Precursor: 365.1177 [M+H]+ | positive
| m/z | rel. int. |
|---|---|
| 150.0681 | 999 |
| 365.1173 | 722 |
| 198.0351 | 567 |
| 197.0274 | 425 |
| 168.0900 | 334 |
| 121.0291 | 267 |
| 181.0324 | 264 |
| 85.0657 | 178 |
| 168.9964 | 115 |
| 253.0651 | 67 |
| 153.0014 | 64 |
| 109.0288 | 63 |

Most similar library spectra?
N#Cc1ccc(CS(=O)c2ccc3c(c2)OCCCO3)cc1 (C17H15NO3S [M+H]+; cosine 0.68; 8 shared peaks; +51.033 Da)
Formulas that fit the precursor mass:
C17H20N2O5S (+3.1 ppm), C10H17FN8O4S (+7.3 ppm), C17H17FN2O6 (+9.2 ppm); 122 CHNOPSFCl formulas within 10 ppm
What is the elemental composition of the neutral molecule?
C17H20N2O5S
Translate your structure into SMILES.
O=S(Cc1noc(C2CCOCC2)n1)c1ccc2c(c1)OCCCO2
Which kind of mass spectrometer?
Bruker timsTOF Pro 2
CE:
stepped 20/40/60 eV
CCS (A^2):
182.9
